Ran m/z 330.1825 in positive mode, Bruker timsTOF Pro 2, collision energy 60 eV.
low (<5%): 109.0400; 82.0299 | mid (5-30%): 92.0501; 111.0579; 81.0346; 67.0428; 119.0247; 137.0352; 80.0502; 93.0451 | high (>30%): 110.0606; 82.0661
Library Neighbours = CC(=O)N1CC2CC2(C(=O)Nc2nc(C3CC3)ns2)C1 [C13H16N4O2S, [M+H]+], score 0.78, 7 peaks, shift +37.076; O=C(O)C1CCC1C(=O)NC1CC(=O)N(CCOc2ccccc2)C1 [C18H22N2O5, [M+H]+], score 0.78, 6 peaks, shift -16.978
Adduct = [M+H]+
Neutral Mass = 329.1739
Formula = C18H23N3O3
Precursor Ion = C18H24N3O3+
Fragments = 110.0606 C6H8NO+, 92.0501 C6H6N+, 82.0661 C5H8N+, 81.0346 C5H5O+, 67.0428 C4H5N+
Smiles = CC(=O)N1CC2CC2(C(=O)Nc2ccc(OC3CCCC3)nc2)C1
